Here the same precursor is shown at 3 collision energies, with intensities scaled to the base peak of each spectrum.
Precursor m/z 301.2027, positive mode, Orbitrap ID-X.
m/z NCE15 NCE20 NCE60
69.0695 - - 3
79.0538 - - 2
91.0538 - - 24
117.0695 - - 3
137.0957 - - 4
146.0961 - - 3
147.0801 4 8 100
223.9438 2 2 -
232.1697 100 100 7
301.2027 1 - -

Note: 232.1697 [C15H22NO+] is the top peak at low CE, replaced by 147.0801 [C10H11O+] once the energy is high.
adduct	[M+H]+
fragments	232.1697 C15H22NO+; 147.0801 C10H11O+; 91.0538 C7H7+
formula	C17H24N4O
smiles	CCCc1ccc(C(=O)NC(Cn2ccnn2)C(C)C)cc1
